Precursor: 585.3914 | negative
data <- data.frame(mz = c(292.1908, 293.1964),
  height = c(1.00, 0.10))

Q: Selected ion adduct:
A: [2M-H]-
Q: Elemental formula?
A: C17H27NO3
Q: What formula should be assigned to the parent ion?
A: C34H53N2O6-
Q: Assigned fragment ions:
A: 292.1908 C17H26NO3-
Q: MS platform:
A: Bruker timsTOF Pro 2
Q: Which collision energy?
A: 60 eV
Q: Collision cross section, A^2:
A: 243.4
